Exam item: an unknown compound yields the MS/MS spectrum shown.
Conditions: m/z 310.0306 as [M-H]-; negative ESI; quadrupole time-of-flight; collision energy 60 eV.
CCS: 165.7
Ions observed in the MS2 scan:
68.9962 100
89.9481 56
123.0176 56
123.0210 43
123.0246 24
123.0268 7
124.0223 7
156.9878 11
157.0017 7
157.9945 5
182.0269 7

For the [M-H]- case the neutral comes to 310.0306 + 1.0073 = 311.0379 Da.
Taking C10H12F3N3OS2 from the 71 candidates at 10 ppm (+1.6 ppm error, RDBE 5).
Major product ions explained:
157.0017 C6H7NS2-, loss of C4H4F3N2O
68.9962 CF3-, loss of C9H11N3OS2
Substructures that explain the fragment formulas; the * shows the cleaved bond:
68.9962 *C(F)(F)F
Everything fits CC(Sc1nnc(C2CC2)s1)C(=O)NCC(F)(F)F, a C10H12F3N3OS2 molecule.
